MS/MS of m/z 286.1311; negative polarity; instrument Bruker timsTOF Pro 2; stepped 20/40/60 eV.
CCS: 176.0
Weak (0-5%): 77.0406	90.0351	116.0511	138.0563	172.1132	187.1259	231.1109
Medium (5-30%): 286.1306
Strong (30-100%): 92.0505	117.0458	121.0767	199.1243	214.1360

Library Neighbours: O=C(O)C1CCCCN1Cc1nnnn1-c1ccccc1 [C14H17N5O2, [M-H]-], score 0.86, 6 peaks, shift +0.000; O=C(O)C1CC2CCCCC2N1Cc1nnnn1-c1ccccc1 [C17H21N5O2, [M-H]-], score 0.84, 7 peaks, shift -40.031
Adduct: [M-H]-
Formula: C14H17N5O2
Precursor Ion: C14H16N5O2-
Smiles: O=C(O)C1(NCc2nnnn2-c2ccccc2)CCCC1
